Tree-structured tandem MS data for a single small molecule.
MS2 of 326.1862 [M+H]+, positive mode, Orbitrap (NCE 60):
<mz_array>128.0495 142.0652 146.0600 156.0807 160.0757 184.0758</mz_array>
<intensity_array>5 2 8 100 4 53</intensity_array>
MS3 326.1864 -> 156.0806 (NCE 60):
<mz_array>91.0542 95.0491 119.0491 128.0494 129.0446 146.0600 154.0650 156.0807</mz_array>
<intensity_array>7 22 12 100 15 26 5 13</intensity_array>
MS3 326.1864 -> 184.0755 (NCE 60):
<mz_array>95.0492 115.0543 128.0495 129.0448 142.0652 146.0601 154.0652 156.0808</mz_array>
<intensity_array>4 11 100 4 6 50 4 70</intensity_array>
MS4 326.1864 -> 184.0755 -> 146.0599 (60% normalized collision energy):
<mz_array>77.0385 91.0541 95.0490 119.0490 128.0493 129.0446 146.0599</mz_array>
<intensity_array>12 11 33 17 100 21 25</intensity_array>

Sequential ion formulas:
C19H24N3O2+ -(C8H14N2O2)-> C11H10N+
C19H24N3O2+ -(C7H14N2O)-> C12H10NO+ -(C3H2)-> C9H8NO+
FORMULA: C19H23N3O2
SMILES: CNC(=O)C1CCN(C(=O)CCc2ccc3ccccc3n2)CC1
